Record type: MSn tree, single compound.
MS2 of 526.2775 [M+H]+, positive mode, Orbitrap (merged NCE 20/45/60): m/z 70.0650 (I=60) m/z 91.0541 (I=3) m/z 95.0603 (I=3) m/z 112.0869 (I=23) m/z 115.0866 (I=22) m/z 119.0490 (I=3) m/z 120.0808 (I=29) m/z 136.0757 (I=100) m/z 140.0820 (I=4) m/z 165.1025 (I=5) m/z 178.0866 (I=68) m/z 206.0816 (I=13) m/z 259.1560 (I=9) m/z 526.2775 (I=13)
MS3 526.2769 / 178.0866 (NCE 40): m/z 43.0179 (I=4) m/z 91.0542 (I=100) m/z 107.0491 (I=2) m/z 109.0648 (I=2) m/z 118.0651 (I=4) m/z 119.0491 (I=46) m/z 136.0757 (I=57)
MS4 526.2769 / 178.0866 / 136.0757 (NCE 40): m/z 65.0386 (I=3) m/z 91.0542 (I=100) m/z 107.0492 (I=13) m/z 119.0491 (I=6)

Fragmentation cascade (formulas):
C26H36N7O5+, minus C16H24N6O3 gives C10H12NO2+, minus C2H2O gives C8H10NO+
{"formula": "C26H35N7O5", "smiles": "CC(=O)NC(Cc1ccc(O)cc1)C(=O)NC(CCCN=C(N)N)C(=O)NC(Cc1ccccc1)C(N)=O", "name": "DTP3"}
